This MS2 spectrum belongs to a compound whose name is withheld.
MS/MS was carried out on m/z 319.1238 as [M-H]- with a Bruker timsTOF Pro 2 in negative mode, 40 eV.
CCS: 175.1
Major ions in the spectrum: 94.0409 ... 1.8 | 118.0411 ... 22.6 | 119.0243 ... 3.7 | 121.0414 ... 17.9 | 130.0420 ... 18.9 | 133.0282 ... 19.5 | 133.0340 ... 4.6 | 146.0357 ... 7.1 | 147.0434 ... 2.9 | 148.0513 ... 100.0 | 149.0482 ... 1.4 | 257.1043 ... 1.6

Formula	C15H20N4O2S
Smiles	CCSC1CCCC1NC(=O)c1cc(=O)[nH]c2ncn(C)c12
